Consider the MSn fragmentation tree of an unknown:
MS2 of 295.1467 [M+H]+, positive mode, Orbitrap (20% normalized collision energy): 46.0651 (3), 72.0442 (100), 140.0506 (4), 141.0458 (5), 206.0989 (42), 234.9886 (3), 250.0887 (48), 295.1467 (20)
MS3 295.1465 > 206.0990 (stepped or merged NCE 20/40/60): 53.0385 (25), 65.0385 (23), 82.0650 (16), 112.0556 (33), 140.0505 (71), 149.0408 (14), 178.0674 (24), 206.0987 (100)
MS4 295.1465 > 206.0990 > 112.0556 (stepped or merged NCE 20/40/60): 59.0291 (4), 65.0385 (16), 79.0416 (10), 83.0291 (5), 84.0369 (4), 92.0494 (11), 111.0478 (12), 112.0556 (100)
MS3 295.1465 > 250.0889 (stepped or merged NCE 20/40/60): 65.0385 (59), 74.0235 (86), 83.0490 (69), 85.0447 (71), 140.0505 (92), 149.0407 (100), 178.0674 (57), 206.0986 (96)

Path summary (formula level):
C12H21F2N2O4+ -(C3H7NO2)-> C9H14F2NO2+
C12H21F2N2O4+ -(C2H7N)-> C10H14F2NO4+
Proposed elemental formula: C12H20F2N2O4. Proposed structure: CCOC(=O)C(F)(F)C1(O)CCN(C(=O)N(C)C)CC1.
